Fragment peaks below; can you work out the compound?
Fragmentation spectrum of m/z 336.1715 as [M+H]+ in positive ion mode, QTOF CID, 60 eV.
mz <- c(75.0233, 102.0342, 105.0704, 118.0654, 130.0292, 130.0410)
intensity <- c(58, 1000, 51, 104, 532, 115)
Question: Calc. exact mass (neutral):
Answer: 335.1634
Question: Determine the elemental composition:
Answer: C20H21N3O2
Question: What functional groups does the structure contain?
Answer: amide; alcohol; tertiary amine; nitrile; benzene ring; pyrrolidine
Question: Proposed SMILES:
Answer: N#Cc1ccc(C(=O)NCc2ccccc2CN2CCC(O)C2)cc1
